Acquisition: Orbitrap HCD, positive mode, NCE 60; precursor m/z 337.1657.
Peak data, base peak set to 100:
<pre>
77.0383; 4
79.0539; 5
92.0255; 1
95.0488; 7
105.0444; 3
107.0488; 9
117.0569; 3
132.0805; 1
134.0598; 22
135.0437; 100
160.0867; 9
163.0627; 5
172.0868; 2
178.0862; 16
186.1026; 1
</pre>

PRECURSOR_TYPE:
[M+H]+
Computed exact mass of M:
336.1586
Determine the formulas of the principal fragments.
178.0862 C10H12NO2+; 135.0437 C8H7O2+; 134.0598 C8H8NO+
Fragment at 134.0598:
C8H8NO+
Which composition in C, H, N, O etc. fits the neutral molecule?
C19H20N4O2
What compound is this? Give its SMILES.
COc1ccccc1C(=O)NCCn1nc(-c2cccnc2)cc1C
